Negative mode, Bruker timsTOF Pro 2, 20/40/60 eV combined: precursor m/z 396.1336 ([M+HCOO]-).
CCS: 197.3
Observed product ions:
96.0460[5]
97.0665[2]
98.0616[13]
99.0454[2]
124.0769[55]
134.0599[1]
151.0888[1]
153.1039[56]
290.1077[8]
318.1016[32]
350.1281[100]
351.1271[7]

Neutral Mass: 351.1350
Precursor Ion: C18H23ClN3O5-
Fragments: 350.1281 C17H21ClN3O3-; 318.1016 C16H17ClN3O2-; 153.1039 C8H13N2O-; 124.0769 C7H10NO-; 98.0616 C5H8NO-
Formula: C17H22ClN3O3
Smiles: COc1cc(Cl)ccc1CNC(=O)N1CC(NC(=O)C2CCC2)C1
Name: N-[(4-chloro-2-methoxyphenyl)methyl]-3-cyclobutaneamidoazetidine-1-carboxamide
